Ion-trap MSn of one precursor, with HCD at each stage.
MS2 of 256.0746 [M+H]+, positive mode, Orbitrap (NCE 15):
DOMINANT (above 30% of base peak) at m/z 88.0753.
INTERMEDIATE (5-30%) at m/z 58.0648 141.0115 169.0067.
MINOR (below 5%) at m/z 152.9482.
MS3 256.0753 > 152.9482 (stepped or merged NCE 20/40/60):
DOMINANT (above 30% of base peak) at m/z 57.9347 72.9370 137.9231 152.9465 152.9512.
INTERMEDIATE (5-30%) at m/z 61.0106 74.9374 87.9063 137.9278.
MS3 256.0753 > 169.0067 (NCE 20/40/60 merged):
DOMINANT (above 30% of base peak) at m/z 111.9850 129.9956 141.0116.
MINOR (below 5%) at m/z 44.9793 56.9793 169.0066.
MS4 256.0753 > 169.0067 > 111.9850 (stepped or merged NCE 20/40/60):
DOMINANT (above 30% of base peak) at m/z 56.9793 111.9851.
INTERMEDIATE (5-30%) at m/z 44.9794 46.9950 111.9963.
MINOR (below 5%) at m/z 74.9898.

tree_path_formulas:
C10H14N3O3S+ -(C4H9NO)-> C6H5N2O2S+ -(C2H3NO)-> C4H2NOS+
Formula	C10H13N3O3S
Smiles	COCCN1CN(C(=O)c2cscn2)CC1=O
